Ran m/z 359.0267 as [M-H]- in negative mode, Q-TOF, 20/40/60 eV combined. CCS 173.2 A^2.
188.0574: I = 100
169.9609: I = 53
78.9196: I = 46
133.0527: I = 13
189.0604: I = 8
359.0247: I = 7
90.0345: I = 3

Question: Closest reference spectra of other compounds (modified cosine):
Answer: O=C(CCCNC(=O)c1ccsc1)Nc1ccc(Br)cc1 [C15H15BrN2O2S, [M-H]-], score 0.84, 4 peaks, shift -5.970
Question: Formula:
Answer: C14H13BrN6O
Question: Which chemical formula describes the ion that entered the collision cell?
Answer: C14H12BrN6O-
Question: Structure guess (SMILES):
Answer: Cn1ncc2c(NCC(=O)Nc3ccccc3Br)ncnc21
